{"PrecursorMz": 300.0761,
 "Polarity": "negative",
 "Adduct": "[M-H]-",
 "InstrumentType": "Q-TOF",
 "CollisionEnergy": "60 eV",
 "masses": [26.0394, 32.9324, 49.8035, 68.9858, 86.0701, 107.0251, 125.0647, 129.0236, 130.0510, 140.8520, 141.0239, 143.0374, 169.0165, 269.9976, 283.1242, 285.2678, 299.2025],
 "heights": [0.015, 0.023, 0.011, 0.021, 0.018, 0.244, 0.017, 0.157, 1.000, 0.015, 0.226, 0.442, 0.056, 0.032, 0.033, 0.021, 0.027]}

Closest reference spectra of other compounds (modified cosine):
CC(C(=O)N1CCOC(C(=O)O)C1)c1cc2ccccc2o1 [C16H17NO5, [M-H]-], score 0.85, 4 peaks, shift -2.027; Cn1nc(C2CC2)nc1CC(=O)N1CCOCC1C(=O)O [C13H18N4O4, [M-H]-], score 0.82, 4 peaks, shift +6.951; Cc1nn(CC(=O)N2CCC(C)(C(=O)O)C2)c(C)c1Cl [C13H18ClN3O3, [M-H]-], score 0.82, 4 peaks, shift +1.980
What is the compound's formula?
C12H16ClN3O4
Compound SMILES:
Cc1nn(CC(=O)N2CCOCC2C(=O)O)c(C)c1Cl
